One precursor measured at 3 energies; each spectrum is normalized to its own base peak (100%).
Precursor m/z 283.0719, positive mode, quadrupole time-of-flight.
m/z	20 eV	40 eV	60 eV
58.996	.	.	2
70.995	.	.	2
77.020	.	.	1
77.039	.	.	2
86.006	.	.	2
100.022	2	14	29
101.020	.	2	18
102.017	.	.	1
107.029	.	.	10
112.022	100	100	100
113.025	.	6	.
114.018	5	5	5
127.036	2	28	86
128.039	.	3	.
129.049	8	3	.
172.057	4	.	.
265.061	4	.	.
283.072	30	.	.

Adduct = [M+H]+
Fragments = 127.036 C7H5F2+; 112.022 C5H6NS+; 107.029 C7H4F+; 100.022 C4H6NS+
Formula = C13H12F2N2OS
Smiles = O=C(Cc1ccc(F)c(F)c1)NCCc1nccs1
